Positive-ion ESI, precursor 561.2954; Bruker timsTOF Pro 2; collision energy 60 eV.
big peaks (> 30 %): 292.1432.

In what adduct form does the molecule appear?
[2M+Na]+
Formula:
C16H19N3O
Looking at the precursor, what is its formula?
C32H38N6NaO2+
Formula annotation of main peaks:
292.1432 C16H19N3NaO+
